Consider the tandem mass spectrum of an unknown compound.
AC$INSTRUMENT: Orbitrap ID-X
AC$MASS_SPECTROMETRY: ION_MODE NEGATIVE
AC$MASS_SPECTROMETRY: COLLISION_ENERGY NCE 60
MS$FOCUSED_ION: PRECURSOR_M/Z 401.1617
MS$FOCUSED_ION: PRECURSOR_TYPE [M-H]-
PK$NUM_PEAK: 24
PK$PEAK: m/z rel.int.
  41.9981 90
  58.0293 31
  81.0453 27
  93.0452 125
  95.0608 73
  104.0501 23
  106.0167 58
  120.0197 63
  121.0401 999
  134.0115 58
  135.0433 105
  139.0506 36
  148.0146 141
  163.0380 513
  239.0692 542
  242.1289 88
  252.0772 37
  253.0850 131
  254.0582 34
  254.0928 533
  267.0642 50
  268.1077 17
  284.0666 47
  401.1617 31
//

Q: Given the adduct [M-H]-, what is the neutral mass? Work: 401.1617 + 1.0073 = 402.1690 Da.
Against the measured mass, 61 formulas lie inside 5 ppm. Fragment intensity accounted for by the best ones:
C13H20F2N10O3 +0.5 ppm, 98%
C23H22N4O3 -0.5 ppm, 99%
C14H24FN8O3P -0.8 ppm, 98%
C15H24ClFN8O2 -1.2 ppm, 97%
C17H23N8O2P +2.0 ppm, 97%
Tied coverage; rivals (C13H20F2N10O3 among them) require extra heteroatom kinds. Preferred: C23H22N4O3, -0.5 ppm, RDBE 15.
Fragment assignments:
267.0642 C14H9N3O3-, loss of C9H12N
254.0928 C14H12N3O2-, loss of C9H9NO
252.0772 C14H10N3O2-, loss of C9H11NO
163.0380 C7H5N3O2-, loss of C16H16NO
135.0433 C6H5N3O-, loss of C17H16NO2
41.9981 CNO-, loss of C22H21N3O2; cyanate
Annotation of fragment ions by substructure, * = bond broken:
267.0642 *C(=O)c1cn(*)c2c(=O)n(Cc3ccccc3)c(=O)[nH]c12
254.0928 *c1cn(C)c2c(=O)n(Cc3ccccc3)c(=O)[nH]c12
252.0772 *c1cn(C)c2c(=O)n(Cc3ccccc3)c(=O)[nH]c12
163.0380 *c1cn(C)c2c(=O)n(*)c(=O)[nH]c12
All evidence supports C23H22N4O3 with the connectivity CC(NC(=O)c1cn(C)c2c(=O)n(Cc3ccccc3)c(=O)[nH]c12)c1ccccc1.
